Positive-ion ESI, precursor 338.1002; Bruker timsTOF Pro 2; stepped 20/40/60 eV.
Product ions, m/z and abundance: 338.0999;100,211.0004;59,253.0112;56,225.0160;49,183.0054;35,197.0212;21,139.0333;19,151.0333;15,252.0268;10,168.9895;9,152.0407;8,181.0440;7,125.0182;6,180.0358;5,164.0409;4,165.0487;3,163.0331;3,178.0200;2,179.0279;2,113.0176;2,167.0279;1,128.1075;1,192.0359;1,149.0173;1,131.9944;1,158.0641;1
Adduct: [M+H]+
Formula: C15H19N3O2S2
Smiles: Cc1csc2nc(CSCC(=O)NC3CCCC3)cc(=O)n12
